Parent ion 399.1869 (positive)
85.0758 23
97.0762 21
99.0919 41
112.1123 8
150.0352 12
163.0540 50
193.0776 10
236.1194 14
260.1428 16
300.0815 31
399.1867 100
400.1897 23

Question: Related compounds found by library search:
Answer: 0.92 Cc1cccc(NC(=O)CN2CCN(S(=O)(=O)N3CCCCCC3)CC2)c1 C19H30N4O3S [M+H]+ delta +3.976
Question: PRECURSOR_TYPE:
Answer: [M+H]+
Question: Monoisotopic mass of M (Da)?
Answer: 398.1788
Question: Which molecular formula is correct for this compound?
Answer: C18H27FN4O3S
Question: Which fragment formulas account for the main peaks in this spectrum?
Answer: 300.0815 C12H15FN3O3S+; 260.1428 C11H22N3O2S+; 99.0919 C5H11N2+; 97.0762 C5H9N2+; 85.0758 C4H9N2+
Question: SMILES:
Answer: O=C(CN1CCN(S(=O)(=O)N2CCCCCC2)CC1)Nc1ccc(F)cc1
Question: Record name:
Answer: 2-[4-(azepane-1-sulfonyl)piperazin-1-yl]-N-(4-fluorophenyl)acetamide
Question: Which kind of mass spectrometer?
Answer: Bruker timsTOF Pro 2
Question: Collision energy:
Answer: 20/40/60 eV combined
Question: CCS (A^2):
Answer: 200.2
